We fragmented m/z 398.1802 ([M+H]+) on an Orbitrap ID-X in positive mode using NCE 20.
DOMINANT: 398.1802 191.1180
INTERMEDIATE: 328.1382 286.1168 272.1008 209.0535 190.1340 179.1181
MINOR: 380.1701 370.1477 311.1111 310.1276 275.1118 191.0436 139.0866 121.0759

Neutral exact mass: 397.1726. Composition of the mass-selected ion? C18H23F3N5O2+. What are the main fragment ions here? 328.1382 C14H17F3N5O+; 286.1168 C13H15F3N3O+; 272.1008 C12H13F3N3O+; 191.1180 C11H15N2O+; 191.0436 C7H6F3N2O+; 190.1340 C11H16N3+; 179.1181 C10H15N2O+; 121.0759 C7H9N2+. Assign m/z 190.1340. C11H16N3+. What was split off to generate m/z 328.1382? C4H6O. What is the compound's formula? C18H22F3N5O2. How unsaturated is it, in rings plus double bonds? 9. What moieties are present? amide, pyrrolidine, pyrazole, trifluoromethyl. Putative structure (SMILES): CC(C)c1nnc(C23CCC2CCN3C(=O)c2ccn(CCC(F)(F)F)n2)o1.
